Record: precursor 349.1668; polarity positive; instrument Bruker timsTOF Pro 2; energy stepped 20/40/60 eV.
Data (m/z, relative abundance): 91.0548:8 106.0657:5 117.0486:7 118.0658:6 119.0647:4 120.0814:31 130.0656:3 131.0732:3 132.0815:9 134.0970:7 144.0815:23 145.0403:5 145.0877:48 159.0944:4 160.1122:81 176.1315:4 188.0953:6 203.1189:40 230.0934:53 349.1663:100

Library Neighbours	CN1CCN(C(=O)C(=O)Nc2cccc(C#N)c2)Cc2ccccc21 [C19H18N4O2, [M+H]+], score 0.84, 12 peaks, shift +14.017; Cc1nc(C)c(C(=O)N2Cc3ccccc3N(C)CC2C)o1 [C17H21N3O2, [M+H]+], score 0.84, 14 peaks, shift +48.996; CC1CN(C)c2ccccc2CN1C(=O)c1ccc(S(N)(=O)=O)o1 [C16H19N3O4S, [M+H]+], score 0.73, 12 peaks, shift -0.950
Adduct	[M+H]+
Neutral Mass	348.1586
Formula	C20H20N4O2
Precursor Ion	C20H21N4O2+
Fragments	230.0934 C12H12N3O2+; 160.1122 C11H14N+; 145.0877 C10H11N+
Smiles	c1cc(NC(=O)C(=O)N2Cc3ccccc3N(C)CC2C)ccc1C#N
